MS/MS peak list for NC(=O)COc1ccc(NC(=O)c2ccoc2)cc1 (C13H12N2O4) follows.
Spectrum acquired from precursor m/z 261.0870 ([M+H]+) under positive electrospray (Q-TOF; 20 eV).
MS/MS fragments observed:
261.087 | 0.207 "C13H13N2O4+"
244.061 | 0.072 "C13H10NO4+"
216.066 | 1.000 "C12H10NO3+"
204.066 | 0.191 "C11H10NO3+"
203.058 | 0.153 "C11H9NO3+"
202.050 | 0.029 "C11H8NO3+"
188.071 | 0.070 "C11H10NO2+"
120.044 | 0.064 "C7H6NO+"
95.013 | 0.613 "C5H3O2+"
Ion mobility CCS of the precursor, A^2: 160.4
